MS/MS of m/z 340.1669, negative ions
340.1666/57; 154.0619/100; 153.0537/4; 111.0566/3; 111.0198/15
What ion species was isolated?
[M-H]-
Which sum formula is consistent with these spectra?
C19H23N3O3
Peak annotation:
154.0619 C6H8N3O2-; 111.0566 C5H7N2O-; 111.0198 C4H3N2O2-
Neutral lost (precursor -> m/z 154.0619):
C13H14O
Candidate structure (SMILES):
CC1(C)CCC(C(=O)N2CCC3(C2)NC(=O)NC3=O)c2ccccc21
Which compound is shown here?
7-(4,4-dimethyl-1,2,3,4-tetrahydronaphthalene-1-carbonyl)-1,3,7-triazaspiro[4.4]nonane-2,4-dione
Instrument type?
Bruker timsTOF Pro 2
Which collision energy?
40 eV
Collision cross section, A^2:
192.0
